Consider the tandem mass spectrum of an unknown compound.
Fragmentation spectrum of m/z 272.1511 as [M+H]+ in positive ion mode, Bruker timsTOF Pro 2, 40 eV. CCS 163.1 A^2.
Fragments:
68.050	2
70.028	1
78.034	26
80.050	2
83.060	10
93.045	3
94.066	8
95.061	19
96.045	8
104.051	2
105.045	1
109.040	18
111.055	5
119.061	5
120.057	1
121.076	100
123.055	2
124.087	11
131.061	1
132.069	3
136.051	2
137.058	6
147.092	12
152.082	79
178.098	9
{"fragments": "152.082 C7H10N3O+, 121.076 C7H9N2+, 78.034 C5H4N+", "formula": "C14H17N5O", "rdbe": "9", "smiles": "c1cccnc1N1CCN(c2nccc(OC)n2)CC1"}
